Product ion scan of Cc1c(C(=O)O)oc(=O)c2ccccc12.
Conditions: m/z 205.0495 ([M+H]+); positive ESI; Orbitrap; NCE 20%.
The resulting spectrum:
205.0493 62 C11H9O4+
187.0388 8 C11H7O3+
159.0437 100 C10H7O2+
131.0488 47 C9H7O+
103.0539 3 C8H7+
